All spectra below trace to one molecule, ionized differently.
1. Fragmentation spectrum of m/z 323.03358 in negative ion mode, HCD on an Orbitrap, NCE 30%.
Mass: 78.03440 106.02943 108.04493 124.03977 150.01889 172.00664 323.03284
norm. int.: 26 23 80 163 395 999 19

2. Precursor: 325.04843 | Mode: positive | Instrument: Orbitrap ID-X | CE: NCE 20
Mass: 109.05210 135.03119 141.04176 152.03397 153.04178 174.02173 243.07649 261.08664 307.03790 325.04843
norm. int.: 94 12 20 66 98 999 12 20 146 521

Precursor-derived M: 324.0409 from 323.03358 as [M-H]-, 324.0412 from 325.04843 as [M+H]+.
Which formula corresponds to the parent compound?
C13H12N2O6S
Note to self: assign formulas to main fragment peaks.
from the [M-H]- precursor, 172.00664 C6H6NO3S-; 150.01889 C7H4NO3-; 124.03977 C6H6NO2-; 108.04493 C6H6NO-
Annotated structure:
c1(O)cc(C(=O)O)ccc1NS(=O)(=O)c1cncc(OC)c1
